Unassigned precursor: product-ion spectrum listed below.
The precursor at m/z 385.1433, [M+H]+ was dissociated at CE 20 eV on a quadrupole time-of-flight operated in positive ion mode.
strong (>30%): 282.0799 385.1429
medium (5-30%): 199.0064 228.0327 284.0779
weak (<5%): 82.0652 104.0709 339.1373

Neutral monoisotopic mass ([M+H]+): 385.1433 - 1.0073 = 384.1360 Da
Elemental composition C17H24N2O6S (+1.3 ppm, RDBE 7), picked from 128 formulas within 10 ppm.
Annotated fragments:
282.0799 C13H16NO4S+, loss of C4H9NO2
228.0327 C9H10NO4S+, loss of C8H15NO2
199.0064 C8H7O4S+, loss of C9H18N2O2
104.0709 C4H10NO2+, loss of C13H15NO4S
Assign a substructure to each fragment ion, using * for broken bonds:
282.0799 *C1CCN(S(=O)(=O)c2ccc3c(c2)OCCO3)CC1
199.0064 *S(=O)(=O)c1ccc2c(c1)OCCO2
104.0709 *N(CC)CC(=O)O
Compound: CCN(CC(=O)O)C1CCN(S(=O)(=O)c2ccc3c(c2)OCCO3)CC1; Formula: C17H24N2O6S
